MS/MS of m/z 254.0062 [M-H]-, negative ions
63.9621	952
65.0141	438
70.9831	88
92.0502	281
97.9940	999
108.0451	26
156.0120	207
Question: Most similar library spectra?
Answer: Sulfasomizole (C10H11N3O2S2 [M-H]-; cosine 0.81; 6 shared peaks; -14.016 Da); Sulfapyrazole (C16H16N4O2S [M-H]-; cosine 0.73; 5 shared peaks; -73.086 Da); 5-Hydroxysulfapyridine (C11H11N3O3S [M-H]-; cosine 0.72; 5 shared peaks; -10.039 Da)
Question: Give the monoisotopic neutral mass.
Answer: 255.0136
Question: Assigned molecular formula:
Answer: C9H9N3O2S2
Question: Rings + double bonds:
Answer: 7
Question: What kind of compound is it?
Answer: Benzene and substituted derivatives / Benzenesulfonamides
Question: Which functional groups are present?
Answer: aniline nitrogen; sulfonamide; benzene ring; thiazole
Question: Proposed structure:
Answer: Nc1ccc(S(=O)(=O)Nc2nccs2)cc1
Question: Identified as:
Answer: sulfathiazole
Question: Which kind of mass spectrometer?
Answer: Orbitrap ID-X
Question: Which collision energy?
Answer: NCE 60
